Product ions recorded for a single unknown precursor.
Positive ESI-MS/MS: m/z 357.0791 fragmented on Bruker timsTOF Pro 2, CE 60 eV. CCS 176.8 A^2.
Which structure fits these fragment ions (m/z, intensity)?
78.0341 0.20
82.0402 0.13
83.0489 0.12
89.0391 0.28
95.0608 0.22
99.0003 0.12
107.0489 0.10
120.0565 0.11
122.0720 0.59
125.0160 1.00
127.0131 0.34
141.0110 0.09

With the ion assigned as [M+H]+, the free molecule has mass 357.0791 - 1.0073 = 356.0718.
formula_candidates=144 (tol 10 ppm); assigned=C14H17ClN4O3S; error=+2.3 ppm; rdbe=8
So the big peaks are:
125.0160 C7H6Cl+, loss of C7H12N4O3S; chlorobenzyl
122.0720 C6H8N3+, loss of C8H10ClNO3S
89.0391 C7H5+, loss of C7H13ClN4O3S
82.0402 C3H4N3+, loss of C11H14ClNO3S
78.0341 C5H4N+, loss of C9H14ClN3O3S
The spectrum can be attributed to 2-chloro-4-methyl-N-{[(2S,3S)-2-(1H-1,2,4-triazol-5-yl)oxolan-3-yl]methyl}benzene-1-sulfonamide, C14H17ClN4O3S, Cc1ccc(S(=O)(=O)NCC2CCOC2c2ncn[nH]2)c(Cl)c1.
Without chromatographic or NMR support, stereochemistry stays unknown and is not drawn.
